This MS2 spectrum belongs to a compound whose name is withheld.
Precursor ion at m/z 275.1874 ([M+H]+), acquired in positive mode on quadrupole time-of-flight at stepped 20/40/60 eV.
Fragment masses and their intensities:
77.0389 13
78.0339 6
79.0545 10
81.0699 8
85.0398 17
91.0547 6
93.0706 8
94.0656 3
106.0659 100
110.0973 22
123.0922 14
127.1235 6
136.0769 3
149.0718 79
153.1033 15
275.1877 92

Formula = C15H22N4O
Groups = primary amine, urea, pyridine, pyrrolidine
Smiles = Cc1ncccc1CNC(=O)N1CC(N)C2(CCC2)C1
